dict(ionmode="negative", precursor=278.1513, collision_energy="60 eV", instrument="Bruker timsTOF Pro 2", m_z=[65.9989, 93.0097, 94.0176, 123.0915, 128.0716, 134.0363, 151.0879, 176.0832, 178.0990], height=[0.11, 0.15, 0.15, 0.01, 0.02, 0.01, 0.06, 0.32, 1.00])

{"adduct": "[M-H]-", "neutral_mass": "279.1583", "formula": "C14H21N3O3", "fragments": "178.0990 C9H12N3O-, 176.0832 C9H10N3O-, 151.0879 C8H11N2O-, 94.0176 C4H2N2O-, 93.0097 C4HN2O-, 65.9989 C3NO-", "groups": "carboxylic acid; amide; piperidine; pyrazole", "smiles": "C(=O)(c1cnn(C(C)(C)C)c1)N1CCCCC1C(=O)O"}
